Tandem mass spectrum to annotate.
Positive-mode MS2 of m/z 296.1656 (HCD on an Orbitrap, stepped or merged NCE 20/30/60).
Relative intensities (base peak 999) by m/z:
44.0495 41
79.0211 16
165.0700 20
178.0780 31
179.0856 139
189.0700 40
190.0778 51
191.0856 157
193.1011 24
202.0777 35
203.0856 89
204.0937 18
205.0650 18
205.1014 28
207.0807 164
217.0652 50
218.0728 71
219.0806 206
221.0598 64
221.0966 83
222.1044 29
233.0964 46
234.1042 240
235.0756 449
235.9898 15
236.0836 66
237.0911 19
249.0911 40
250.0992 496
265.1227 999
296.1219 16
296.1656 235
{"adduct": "[M+H]+", "formula": "C19H21NO2", "smiles": "c1(OC)c(OC)cc2c3c1-c1ccccc1CC3N(C)CC2", "name": "Nuciferine"}
